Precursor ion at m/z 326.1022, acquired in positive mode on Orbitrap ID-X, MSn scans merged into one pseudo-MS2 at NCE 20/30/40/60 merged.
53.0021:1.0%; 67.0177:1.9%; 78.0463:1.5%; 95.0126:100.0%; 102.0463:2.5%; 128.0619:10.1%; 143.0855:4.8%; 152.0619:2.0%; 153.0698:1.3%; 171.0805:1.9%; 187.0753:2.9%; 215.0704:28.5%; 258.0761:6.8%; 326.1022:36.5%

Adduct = [M+H]+
Neutral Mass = 325.0950
Candidate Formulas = C18H15NO5 (-0.3 ppm), C16H17F2NO2S (+0.4 ppm), C12H16N5O4P (+2.9 ppm); 32 CHNOPSFCl formulas within 5 ppm
Formula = C18H15NO5
Precursor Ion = C18H16NO5+
Fragments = 258.0761 C14H12NO4+; 215.0704 C13H11O3+; 95.0126 C5H3O2+
Smiles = O=C(NCCc1ccc(OC(=O)c2ccco2)cc1)c1ccco1
